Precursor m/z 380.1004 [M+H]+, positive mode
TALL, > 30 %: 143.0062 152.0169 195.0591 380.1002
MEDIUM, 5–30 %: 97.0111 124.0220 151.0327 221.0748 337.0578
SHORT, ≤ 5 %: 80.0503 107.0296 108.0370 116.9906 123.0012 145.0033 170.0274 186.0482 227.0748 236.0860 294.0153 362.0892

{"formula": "C18H19ClFN3OS", "precursor_ion": "C18H20ClFN3OS+", "rdbe": "10", "smiles": "N1(Cc2c(F)cccc2Cl)CCN(C(=O)c2csc(C3CC3)n2)CC1", "name": "1-[(2-chloro-6-fluorophenyl)methyl]-4-(2-cyclopropyl-1,3-thiazole-4-carbonyl)piperazine", "instrument": "Bruker timsTOF Pro 2", "collision_energy": "20/40/60 eV combined", "ccs": "189.6"}
